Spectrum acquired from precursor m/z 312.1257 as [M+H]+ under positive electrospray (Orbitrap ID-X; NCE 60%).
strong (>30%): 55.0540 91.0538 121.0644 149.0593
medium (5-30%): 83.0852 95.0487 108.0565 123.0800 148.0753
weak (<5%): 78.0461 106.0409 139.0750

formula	C15H21NO4S
smiles	COc1ccc(C(=O)NS(=O)(=O)C2CCCCC2)c(C)c1
